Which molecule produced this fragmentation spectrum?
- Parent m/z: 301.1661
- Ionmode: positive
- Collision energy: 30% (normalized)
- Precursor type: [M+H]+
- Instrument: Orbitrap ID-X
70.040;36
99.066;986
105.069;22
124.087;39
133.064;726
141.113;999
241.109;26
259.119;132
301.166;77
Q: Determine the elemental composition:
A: C16H20N4O2
Q: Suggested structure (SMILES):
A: CC(C)n1cnnc1CNC(=O)C1CCOc2ccccc21
